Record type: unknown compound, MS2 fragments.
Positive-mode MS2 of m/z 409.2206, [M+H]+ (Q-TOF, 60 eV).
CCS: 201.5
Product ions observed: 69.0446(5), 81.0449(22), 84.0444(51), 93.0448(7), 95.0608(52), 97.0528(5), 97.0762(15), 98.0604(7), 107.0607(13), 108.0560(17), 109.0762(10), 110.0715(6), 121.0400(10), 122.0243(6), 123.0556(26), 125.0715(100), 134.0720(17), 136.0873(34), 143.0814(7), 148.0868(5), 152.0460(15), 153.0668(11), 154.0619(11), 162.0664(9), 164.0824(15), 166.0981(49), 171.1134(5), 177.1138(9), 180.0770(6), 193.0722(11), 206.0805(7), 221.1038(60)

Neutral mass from [M+H]+: 409.2206 - 1.0073 = 408.2133 Da.
83 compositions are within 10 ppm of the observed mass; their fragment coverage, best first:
C18H28N6O5 +3.0 ppm, 100%
C16H25FN10O2 -3.1 ppm, 100%
C17H29N8O2P -4.4 ppm, 100%
Equal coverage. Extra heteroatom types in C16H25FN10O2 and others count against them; C18H28N6O5 stands (+3.0 ppm, RDBE 8).
Here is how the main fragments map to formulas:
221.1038 C10H13N4O2+, loss of C8H16N2O3
125.0715 C6H9N2O+, loss of C12H20N4O4
123.0556 C6H7N2O+, loss of C12H22N4O4
95.0608 C5H7N2+, loss of C13H22N4O5
84.0444 C4H6NO+, loss of C14H23N5O4
Output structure CCOC(=O)N1CCN(Cc2nc3c(c(=O)n(C)c(=O)n3C)n2CCOC)CC1, formula C18H28N6O5.
